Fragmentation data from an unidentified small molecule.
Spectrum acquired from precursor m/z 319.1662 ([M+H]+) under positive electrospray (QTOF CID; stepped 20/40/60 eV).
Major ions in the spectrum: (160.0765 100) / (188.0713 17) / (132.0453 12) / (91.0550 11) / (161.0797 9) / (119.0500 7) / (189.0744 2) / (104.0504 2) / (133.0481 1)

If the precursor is [M+H]+, then M = 319.1662 - 1.0073 = 318.1589 Da.
Q: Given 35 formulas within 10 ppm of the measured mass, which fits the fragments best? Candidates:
C17H22N2O4 +3.0 ppm, 93%
C15H19FN6O -4.8 ppm, 93%
C17H23ClN4 -6.9 ppm, 82%
Candidate C17H22N2O4 preferred (+3.0 ppm, RDBE 8); candidates such as C15H19FN6O achieve the same coverage only with more heteroatom kinds.
Observed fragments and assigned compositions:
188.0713 C11H10NO2+, loss of C6H13NO2
160.0765 C10H10NO+, loss of C7H13NO3
132.0453 C8H6NO+, loss of C9H17NO3
119.0500 C8H7O+, loss of C9H16N2O3
91.0550 C7H7+, loss of C10H16N2O4; benzyl/tropylium
Interpreted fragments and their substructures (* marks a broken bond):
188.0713 *C(=O)C(C)N1Cc2ccccc2C1=O
160.0765 *C(C)N1Cc2ccccc2C1=O
132.0453 *N1Cc2ccccc2C1=O
119.0500 *Cc1ccccc1C(*)=O
Annotation: CC(C)CC(NC(=O)C(C)N1Cc2ccccc2C1=O)C(=O)O, C17H22N2O4
